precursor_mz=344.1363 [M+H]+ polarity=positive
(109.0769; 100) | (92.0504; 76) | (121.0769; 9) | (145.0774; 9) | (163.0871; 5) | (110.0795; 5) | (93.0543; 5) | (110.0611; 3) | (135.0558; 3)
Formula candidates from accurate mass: C15H22ClN3O4 (-2.5 ppm), C16H17N5O4 (+2.8 ppm), C16H17F4N3O (-5.1 ppm), C15H20F2N3O2P (+8.5 ppm), C21H17N3O2 (-8.9 ppm); 58 CHNOPSFCl formulas within 10 ppm
Proposed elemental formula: C16H17N5O4
Interpreted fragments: 163.0871 C9H11N2O+; 145.0774 C9H9N2+; 121.0769 C7H9N2+; 109.0769 C6H9N2+; 92.0504 C6H6N+
Any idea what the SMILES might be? Cc1cccc(NC(=O)CCNC(=O)Nc2cccc([N+](=O)[O-])c2)n1
Which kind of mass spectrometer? Bruker timsTOF Pro 2
Which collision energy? 60 eV
Collision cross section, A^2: 180.6
